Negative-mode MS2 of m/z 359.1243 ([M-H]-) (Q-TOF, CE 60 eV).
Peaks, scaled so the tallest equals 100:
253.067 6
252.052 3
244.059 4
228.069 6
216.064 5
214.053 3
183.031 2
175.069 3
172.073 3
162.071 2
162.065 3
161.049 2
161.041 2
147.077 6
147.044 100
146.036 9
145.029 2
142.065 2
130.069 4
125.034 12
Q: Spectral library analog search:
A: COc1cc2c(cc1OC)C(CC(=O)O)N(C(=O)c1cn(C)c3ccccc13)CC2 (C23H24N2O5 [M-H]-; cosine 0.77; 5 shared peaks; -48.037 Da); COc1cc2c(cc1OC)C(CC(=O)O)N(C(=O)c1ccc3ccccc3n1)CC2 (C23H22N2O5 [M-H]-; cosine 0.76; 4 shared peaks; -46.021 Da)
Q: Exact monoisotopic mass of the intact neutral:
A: 360.1321
Q: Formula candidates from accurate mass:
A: C18H20N2O6 (-1.6 ppm), C14H21F5N2OS (+5.8 ppm), C21H19F3O2 (-5.9 ppm), C21H22ClFO2 (+6.5 ppm); 96 CHNOPSFCl formulas within 10 ppm
Q: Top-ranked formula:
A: C18H20N2O6
Q: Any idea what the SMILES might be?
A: COc1cc2c(cc1OC)C(CC(=O)O)N(C(=O)c1cc(C)no1)CC2
Q: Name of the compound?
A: 2-[6,7-dimethoxy-2-(3-methyl-1,2-oxazole-5-carbonyl)-1,2,3,4-tetrahydroisoquinolin-1-yl]acetic acid
